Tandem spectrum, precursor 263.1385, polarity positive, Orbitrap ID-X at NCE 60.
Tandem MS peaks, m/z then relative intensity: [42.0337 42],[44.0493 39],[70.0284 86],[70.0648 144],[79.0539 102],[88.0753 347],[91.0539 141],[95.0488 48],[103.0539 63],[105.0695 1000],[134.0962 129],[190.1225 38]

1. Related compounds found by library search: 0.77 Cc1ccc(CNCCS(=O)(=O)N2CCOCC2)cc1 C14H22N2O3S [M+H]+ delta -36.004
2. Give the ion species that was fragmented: [M+H]+
3. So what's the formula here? C14H18N2O3
4. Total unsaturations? 7
